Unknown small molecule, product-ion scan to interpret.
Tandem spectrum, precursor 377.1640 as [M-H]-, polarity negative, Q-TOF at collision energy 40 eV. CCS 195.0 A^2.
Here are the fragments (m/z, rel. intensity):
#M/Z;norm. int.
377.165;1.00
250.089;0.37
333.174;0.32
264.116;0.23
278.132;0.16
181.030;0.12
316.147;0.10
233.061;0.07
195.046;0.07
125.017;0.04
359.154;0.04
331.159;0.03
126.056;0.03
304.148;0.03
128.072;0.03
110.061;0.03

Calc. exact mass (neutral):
378.1710
Annotated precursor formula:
C20H26ClN2O3-
Peak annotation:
333.174 C19H26ClN2O-, 278.132 C16H21ClNO-, 264.116 C15H19ClNO-
m/z 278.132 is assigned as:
C16H21ClNO-
From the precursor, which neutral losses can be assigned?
CO2 (carbon dioxide) to 333.174
What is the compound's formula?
C20H27ClN2O3
Degrees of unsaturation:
8
What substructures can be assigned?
carboxylic acid, amide, secondary amine, benzene ring, piperidine, aryl chloride
Q: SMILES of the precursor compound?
O=C(NC(c1cccc(Cl)c1)C1CCCCC1)C1CCC(C(=O)O)NC1
